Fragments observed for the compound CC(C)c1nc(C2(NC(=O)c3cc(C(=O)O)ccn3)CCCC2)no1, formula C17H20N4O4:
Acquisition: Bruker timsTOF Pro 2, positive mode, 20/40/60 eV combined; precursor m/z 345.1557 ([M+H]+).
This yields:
345.1563:100
327.1450:22
301.1666:35
299.1509:36
233.0928:57
229.1347:22
201.1394:27
189.1030:56
187.0876:16
179.1185:72
167.0457:59
161.1082:28
149.0351:17
121.0400:19
109.0767:61
78.0343:22
Ion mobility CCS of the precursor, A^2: 192.2
